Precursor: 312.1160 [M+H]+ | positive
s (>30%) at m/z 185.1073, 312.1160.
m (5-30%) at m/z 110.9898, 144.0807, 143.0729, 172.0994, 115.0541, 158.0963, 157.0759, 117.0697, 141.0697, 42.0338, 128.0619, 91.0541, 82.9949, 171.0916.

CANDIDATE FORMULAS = C17H17N3OS (-1.6 ppm), C12H17F4N3S (+2.5 ppm), C10H14FN9S (+3.3 ppm), C10H19F5NO2P (+4.4 ppm); 19 CHNOPSFCl formulas within 5 ppm
FORMULA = C17H17N3OS
PRECURSOR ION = C17H18N3OS+
GROUPS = amide; benzene ring; thiophene; pyrazole
SMILES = c1cc(-c2ccc(CCNC(=O)c3ccsc3)cc2)n(C)n1
NAME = N-{2-[4-(1-methyl-1H-pyrazol-5-yl)phenyl]ethyl}thiophene-3-carboxamide
INSTRUMENT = Orbitrap ID-X, MSn scans merged into one pseudo-MS2
COLLISION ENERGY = merged NCE 20/40/45/60
